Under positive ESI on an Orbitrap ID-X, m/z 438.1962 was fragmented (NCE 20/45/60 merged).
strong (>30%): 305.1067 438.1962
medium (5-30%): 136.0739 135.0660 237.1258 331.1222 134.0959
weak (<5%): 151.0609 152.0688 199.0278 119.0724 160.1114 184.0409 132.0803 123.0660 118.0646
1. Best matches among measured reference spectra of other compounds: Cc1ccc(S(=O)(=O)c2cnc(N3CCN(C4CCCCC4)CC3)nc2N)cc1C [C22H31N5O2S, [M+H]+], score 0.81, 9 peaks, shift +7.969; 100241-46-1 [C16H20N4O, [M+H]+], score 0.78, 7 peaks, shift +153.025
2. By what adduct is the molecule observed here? [M+H]+
3. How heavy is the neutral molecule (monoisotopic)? 437.1885
4. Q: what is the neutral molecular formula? C23H27N5O2S
5. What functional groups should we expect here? sulfone, aniline nitrogen, benzene ring, piperazine, pyrimidine
6. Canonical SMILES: Cc1cccc(N2CCN(c3ncc(S(=O)(=O)c4ccc(C)c(C)c4)c(N)n3)CC2)c1
